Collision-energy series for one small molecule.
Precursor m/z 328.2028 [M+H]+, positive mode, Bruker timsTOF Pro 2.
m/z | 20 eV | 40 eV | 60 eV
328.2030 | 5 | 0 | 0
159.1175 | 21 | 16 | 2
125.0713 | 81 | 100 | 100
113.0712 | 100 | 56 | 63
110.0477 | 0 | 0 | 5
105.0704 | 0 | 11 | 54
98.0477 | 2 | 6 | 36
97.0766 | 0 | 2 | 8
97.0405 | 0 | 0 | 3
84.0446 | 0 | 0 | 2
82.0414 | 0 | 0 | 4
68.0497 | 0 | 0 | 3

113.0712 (C5H9N2O+) dominates at low energy and 125.0713 (C6H9N2O+) at high energy.
FORMULA	C19H25N3O2
SMILES	COc1nn(C)cc1CNC(=O)C1(c2ccccc2C)CCCC1
